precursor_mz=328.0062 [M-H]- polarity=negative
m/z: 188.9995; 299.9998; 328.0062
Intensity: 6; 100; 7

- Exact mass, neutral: 329.0138
- Top-ranked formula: C14H8ClN5OS
- Functional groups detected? benzene ring; thiophene; aryl chloride
- Putative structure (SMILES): c1csc(-c2oncc2-c2nnnn2-c2ccc(Cl)cc2)c1
- Instrument: Orbitrap ID-X
- Energy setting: NCE 20%
